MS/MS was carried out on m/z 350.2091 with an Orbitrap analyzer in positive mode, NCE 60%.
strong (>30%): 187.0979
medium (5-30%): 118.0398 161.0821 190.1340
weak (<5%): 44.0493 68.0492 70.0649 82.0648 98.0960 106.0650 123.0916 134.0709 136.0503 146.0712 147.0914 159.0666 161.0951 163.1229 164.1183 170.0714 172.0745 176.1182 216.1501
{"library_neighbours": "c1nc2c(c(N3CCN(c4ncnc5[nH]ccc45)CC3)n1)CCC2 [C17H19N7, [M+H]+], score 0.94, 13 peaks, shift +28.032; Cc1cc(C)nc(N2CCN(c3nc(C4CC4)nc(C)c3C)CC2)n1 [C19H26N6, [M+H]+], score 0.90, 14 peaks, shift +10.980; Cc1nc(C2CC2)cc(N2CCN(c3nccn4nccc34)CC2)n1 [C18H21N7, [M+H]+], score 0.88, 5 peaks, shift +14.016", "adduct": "[M+H]+", "neutral_mass": "349.2015", "formula": "C19H23N7", "fragments": "190.1340 C11H16N3+; 187.0979 C10H11N4+; 161.0821 C8H9N4+", "smiles": "Cc1nc(C2CC2)nc(N2CCN(c3ncnc4[nH]ccc34)CC2)c1C"}
